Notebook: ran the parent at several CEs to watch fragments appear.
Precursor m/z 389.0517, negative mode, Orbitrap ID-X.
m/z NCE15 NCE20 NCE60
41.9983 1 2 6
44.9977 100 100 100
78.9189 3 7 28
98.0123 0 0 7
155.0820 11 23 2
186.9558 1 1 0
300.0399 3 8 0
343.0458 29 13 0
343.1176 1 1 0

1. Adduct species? [M+HCOO]-
2. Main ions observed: 343.0458 C14H17BrFN2O2-, 155.0820 C7H11N2O2-, 78.9189 Br-
3. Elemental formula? C14H18BrFN2O2
4. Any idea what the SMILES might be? Cc1c(Br)cc(F)cc1C(=O)N(CC(N)=O)CC(C)C
